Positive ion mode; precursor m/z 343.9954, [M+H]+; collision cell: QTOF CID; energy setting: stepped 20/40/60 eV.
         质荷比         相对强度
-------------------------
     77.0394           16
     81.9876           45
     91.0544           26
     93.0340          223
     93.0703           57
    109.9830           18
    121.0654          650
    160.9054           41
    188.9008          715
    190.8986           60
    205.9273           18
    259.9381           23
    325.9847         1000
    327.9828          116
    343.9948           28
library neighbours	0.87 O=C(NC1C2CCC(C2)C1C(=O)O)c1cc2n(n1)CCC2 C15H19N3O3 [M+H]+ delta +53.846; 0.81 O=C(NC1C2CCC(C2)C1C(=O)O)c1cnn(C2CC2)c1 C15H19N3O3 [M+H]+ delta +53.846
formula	C13H14BrNO3S
precursor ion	C13H15BrNO3S+
fragments	325.9847 C13H13BrNO2S+; 188.9008 C5H2BrOS+; 121.0654 C8H9O+; 93.0703 C7H9+; 93.0340 C6H5O+
neutral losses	H2O (water) to 325.9847
smiles	C1CC2CC1C(C(=O)O)C2NC(=O)c1sccc1Br
